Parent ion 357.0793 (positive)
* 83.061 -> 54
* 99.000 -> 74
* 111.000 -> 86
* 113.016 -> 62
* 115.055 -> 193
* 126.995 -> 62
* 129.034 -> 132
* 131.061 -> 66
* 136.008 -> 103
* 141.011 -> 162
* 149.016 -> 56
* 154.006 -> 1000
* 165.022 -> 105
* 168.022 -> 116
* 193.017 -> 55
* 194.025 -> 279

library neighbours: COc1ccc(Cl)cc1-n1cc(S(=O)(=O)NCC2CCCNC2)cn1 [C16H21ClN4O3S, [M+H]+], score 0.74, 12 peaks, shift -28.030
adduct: [M+H]+
formula: C14H17ClN4O3S
smiles: COc1ccc(Cl)cc1-n1cc(S(=O)(=O)N2CCC(N)C2)cn1
instrument: Bruker timsTOF Pro 2
collision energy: 60 eV
ccs: 190.6
